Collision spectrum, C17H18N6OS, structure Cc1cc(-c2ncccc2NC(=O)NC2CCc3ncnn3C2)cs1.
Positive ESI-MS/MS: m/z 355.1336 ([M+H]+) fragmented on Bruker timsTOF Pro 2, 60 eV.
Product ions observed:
93.045 ... 22, 122.072 ... 24, 132.068 ... 13, 145.076 ... 15, 146.084 ... 13, 155.061 ... 18, 156.068 ... 27, 157.076 ... 27, 158.083 ... 15, 159.092 ... 13, 165.077 ... 17, 172.022 ... 13, 173.029 ... 19, 174.030 ... 11, 184.063 ... 25, 191.064 ... 45, 198.024 ... 15, 199.033 ... 100, 202.020 ... 18, 217.043 ... 51
CCS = 184.5
